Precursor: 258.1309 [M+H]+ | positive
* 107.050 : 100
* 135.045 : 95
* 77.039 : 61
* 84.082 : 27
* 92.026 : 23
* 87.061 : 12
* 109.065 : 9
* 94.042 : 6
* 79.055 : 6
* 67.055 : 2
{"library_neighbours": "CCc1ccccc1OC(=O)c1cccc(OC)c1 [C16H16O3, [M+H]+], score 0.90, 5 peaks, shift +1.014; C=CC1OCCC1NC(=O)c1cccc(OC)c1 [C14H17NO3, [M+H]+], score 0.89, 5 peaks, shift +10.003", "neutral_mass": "257.1227", "candidate_formulas": "C6H17F2N7S (+0.8 ppm), C10H18F3NO3 (-1.0 ppm), C13H17F2NO2 (+3.5 ppm); 12 CHNOPSFCl formulas within 10 ppm", "formula": "C13H17F2NO2", "fragments": "135.045 C8H7O2+; 87.061 C5H8F+; 84.082 C5H10N+", "smiles": "COc1cccc(C(=O)NCCCC(C)(F)F)c1", "instrument": "Bruker timsTOF Pro 2", "collision_energy": "40 eV", "ccs": "155.1"}
